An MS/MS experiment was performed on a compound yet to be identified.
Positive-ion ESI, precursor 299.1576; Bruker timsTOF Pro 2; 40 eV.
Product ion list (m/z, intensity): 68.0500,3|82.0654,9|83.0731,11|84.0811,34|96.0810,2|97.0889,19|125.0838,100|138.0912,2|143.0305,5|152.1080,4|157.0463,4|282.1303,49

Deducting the [M+H]+ adduct from the precursor gives 299.1576 - 1.0073 = 298.1503 Da.
Mass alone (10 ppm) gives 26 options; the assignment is C15H20F2N2O2, error +3.5 ppm, RDBE 6.
Fragment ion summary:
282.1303 C15H18F2NO2+, loss of ammonia (H3N)
125.0838 C7H11NO+, loss of C8H10F2NO
97.0889 C6H11N+, loss of C9H10F2NO2
84.0811 C5H10N+, loss of C10H11F2NO2
83.0731 C5H9N+, loss of C10H12F2NO2
Compound: NCC1CCCN1C(=O)CCCOc1ccc(F)cc1F; Formula: C15H20F2N2O2
